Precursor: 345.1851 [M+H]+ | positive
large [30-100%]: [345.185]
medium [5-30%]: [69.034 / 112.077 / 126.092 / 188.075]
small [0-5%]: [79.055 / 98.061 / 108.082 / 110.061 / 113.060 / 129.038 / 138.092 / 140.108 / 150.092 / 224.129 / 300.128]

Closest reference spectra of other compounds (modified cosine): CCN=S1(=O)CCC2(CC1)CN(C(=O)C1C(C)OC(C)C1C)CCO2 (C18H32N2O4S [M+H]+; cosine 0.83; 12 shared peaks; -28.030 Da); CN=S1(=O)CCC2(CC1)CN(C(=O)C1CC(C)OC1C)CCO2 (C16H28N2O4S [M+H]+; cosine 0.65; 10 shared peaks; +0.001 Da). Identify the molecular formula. C16H28N2O4S. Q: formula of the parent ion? C16H29N2O4S+. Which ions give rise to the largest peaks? 188.075 C8H14NO2S+, 140.108 C8H14NO+, 138.092 C8H12NO+, 126.092 C7H12NO+, 112.077 C6H10NO+, 108.082 C7H10N+, 98.061 C5H8NO+, 69.034 C4H5O+. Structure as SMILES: CCN=S1(=O)CCC2(CC1)CN(C(=O)C1CCOC1C)CCO2. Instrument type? Bruker timsTOF Pro 2. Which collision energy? 20/40/60 eV combined. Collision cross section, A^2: 183.3.
